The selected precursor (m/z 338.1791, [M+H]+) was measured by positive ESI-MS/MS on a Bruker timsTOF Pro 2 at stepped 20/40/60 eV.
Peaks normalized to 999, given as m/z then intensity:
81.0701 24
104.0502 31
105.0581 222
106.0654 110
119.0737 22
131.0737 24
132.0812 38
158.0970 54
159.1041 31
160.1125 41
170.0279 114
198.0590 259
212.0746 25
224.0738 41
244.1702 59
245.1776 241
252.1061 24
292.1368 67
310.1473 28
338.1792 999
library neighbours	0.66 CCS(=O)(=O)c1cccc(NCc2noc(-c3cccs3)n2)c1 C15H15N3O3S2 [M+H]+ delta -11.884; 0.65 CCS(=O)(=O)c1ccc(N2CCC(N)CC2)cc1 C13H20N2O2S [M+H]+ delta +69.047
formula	C18H27NO3S
smiles	CCS(=O)(=O)c1ccc(N2CCC(C3CCOCC3)CC2)cc1
